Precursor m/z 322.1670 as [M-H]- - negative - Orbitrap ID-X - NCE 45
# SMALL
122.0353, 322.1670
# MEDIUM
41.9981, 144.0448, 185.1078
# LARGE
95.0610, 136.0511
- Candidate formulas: C14H26FNO6 (-0.4 ppm), C10H22F5N5O (-0.5 ppm), C18H21N5O (-1.0 ppm), C13H21F4N5 (+3.0 ppm), C17H25NO5 (+3.1 ppm); 11 CHNOPSFCl formulas within 5 ppm
- Formula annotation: C18H21N5O
- Tentative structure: Cc1cc(C)n(Cc2cccc(C(=O)Nc3c(C)n[nH]c3C)c2)n1
